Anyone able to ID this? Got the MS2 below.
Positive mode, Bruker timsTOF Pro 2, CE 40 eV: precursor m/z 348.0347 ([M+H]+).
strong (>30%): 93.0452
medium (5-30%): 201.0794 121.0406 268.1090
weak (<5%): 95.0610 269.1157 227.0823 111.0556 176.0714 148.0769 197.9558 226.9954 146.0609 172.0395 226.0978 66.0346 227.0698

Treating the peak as [M+H]+ leaves a neutral of 348.0347 - 1.0073 = 347.0274 Da.
The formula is C15H14BrN3O2 (+1.4 ppm, RDBE 10).
Going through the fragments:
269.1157 C15H15N3O2+, loss of a bromine radical (Br)
268.1090 C15H14N3O2+, loss of hydrogen bromide (BrH)
176.0714 C10H10NO2+, loss of C5H5BrN2
148.0769 C9H10NO+, loss of C6H5BrN2O
121.0406 C6H5N2O+, loss of C9H10BrNO
95.0610 C5H7N2+, loss of C10H8BrNO2
93.0452 C5H5N2+, loss of C10H10BrNO2
Fragment-to-structure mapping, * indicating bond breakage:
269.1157 *c1ccc2c(c1)N(C(=O)c1cnc(C)cn1)CC(C)O2
268.1090 *c1ccc2c(c1)N(C(=O)c1cnc(C)cn1)CC(C)O2
176.0714 *C(=O)N1CC(C)Oc2ccc(*)cc21
148.0769 *c1ccc2c(c1)N(*)CC(C)O2
Confirmed: Cc1cnc(C(=O)N2CC(C)Oc3ccc(Br)cc32)cn1 (C15H14BrN3O2).
